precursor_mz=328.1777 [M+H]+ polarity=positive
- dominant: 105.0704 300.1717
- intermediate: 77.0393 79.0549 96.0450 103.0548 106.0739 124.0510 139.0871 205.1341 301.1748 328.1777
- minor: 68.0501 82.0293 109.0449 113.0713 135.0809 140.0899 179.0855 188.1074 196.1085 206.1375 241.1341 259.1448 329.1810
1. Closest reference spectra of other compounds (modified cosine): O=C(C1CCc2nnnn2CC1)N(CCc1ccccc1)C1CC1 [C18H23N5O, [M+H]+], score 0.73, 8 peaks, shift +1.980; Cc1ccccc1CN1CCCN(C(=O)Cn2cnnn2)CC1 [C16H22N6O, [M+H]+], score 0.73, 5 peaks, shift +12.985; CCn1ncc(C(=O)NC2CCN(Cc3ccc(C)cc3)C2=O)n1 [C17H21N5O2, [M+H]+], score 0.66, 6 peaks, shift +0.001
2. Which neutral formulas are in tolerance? C14H22FN5O3 (-0.7 ppm), C17H21N5O2 (+2.7 ppm), C12H22ClN9 (+5.4 ppm), C12H27FN3O4P (-5.8 ppm); 30 CHNOPSFCl formulas within 10 ppm
3. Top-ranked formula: C17H21N5O2
4. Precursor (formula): C17H22N5O2+
5. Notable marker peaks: 77.0393 = phenyl
6. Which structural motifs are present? amide; lactam; benzene ring
7. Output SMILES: Cc1ccc(CN2CCC(NC(=O)Cc3cnnn3C)C2=O)cc1
8. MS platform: Bruker timsTOF Pro 2
9. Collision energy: stepped 20/40/60 eV
10. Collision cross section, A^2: 184.0
